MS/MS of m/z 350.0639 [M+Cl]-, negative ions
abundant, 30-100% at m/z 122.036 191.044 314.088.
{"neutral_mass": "315.0943", "formula": "C12H12F3N5O2", "fragments": "314.088 C12H11F3N5O2-; 191.044 C7H6F3N2O-; 122.036 C5H4N3O-", "smiles": "Cc1cc(NC(=O)C(C)n2nc(C(F)(F)F)ccc2=O)n[nH]1", "instrument": "Orbitrap ID-X", "collision_energy": "NCE 20"}
